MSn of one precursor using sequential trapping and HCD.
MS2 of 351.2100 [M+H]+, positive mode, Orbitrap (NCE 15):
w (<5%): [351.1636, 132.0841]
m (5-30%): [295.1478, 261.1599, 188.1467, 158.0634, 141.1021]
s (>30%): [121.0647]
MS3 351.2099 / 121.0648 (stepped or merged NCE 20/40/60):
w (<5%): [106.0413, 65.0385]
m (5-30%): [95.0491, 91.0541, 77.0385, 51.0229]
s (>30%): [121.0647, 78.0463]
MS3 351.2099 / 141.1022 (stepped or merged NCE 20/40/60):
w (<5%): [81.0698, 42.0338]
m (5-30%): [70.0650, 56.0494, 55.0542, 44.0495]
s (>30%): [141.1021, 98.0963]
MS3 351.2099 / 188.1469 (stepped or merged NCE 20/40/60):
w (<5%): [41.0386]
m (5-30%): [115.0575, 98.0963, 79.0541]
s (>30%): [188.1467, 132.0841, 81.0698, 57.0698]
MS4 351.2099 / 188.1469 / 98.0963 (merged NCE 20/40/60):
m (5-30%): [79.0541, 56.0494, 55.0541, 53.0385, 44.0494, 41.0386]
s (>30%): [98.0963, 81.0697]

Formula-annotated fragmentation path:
C19H31N2O2S+, minus C11H22N2OS gives C8H9O+
C19H31N2O2S+, minus C12H18OS gives C7H13N2O+
C19H31N2O2S+, minus C9H9NO2 gives C10H22NS+, minus C4H10S gives C6H12N+
{"formula": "C19H30N2O2S", "smiles": "COc1ccc(CNC(=O)N2CCCCC2CSC(C)(C)C)cc1"}
